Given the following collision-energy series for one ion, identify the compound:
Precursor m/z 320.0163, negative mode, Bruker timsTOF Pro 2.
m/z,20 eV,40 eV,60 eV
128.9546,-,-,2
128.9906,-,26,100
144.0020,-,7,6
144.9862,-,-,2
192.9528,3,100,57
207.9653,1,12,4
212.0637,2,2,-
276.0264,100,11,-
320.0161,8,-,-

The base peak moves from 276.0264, C11H12ClFNO2S-, at the lowest energy to 128.9906, C6H3ClF-, at the highest.
Question: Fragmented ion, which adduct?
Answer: [M-H]-
Question: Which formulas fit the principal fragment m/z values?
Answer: 276.0264 C11H12ClFNO2S-, 207.9653 C6H4ClFNO2S-, 192.9528 C6H3ClFO2S-, 128.9906 C6H3ClF-
Question: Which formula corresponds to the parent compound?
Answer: C12H13ClFNO4S
Question: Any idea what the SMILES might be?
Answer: CC1CN(S(=O)(=O)c2cc(F)cc(Cl)c2)CC1C(=O)O
